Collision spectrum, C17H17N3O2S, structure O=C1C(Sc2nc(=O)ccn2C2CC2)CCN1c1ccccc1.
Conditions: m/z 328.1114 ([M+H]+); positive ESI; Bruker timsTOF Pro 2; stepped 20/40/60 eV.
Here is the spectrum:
328.113 = 999 C17H18N3O2S+; 255.101 = 36; 192.049 = 227 C10H10NOS+; 169.044 = 51 C7H9N2OS+; 160.077 = 139 C10H10NO+; 137.072 = 68 C7H9N2O+; 132.082 = 56 C9H10N+; 132.045 = 29 C8H6NO+; 130.066 = 22 C9H8N+; 117.059 = 42 C8H7N+; 110.061 = 42; 106.066 = 177 C7H8N+; 104.051 = 46 C7H6N+; 77.040 = 38 C6H5+
Collision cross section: 177.9
